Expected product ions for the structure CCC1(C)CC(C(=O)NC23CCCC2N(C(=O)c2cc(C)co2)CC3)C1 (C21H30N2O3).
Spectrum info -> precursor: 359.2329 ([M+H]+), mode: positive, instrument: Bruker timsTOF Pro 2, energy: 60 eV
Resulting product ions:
(77.040 9)
(91.055 11)
(93.071 8)
(109.029 100)
(110.097 5)
(126.056 7)
